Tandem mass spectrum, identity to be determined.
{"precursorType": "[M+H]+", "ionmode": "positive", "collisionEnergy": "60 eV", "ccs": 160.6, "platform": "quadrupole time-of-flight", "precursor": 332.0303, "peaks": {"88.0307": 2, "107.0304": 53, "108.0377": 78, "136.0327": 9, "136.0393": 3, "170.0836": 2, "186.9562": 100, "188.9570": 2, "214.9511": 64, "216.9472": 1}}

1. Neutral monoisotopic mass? 331.0219
2. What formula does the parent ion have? C13H16BrFNO3+
3. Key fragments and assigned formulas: 214.9511 C8H5BrFO+, 186.9562 C7H5BrF+, 136.0327 C8H5FO+, 108.0377 C7H5F+, 107.0304 C7H4F+
4. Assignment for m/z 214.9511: C8H5BrFO+
5. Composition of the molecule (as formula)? C13H15BrFNO3
6. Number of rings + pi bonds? 6
7. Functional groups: amide; alcohol; benzene ring; piperidine; aryl fluoride; aryl bromide
8. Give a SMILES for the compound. Cc1c(Br)ccc(F)c1C(=O)N1CC(O)CC(O)C1
